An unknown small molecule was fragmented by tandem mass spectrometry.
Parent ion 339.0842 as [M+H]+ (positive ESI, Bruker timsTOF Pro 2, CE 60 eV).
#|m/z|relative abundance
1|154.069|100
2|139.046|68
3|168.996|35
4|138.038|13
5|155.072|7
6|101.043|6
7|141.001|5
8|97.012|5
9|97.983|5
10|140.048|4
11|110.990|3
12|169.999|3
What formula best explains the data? C15H18N2O3S2
What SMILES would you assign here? CCc1nc(CCNC(=O)c2ccc(C(=O)OC)s2)sc1C
